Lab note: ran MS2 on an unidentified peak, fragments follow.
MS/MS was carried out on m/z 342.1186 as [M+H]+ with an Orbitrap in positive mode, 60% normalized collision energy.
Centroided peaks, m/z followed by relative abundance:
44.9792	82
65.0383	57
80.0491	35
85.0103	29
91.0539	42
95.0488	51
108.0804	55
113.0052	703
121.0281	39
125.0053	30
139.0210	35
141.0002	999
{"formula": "C16H23NO3S2", "smiles": "CCOc1ccccc1S(=O)(=O)N1C2CCC1CC(SC)C2"}
